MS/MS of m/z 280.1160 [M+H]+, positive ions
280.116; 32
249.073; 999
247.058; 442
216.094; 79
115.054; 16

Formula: C18H17NS
Smiles: CNCc1ccccc1Sc1cccc2ccccc12
Name: IFN alpha-IFNAR-IN-1
Instrument: Orbitrap ID-X
Collision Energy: NCE 20%
